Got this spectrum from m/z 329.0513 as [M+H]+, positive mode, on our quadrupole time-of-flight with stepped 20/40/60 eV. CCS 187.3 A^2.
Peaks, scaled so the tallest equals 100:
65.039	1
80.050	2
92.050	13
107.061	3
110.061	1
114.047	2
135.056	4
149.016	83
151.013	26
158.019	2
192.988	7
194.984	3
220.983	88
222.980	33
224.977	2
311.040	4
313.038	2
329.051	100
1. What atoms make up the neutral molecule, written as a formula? C17H13ClN2OS
2. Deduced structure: O=C(NCc1cccnc1)c1ccc(-c2ccc(Cl)cc2)s1
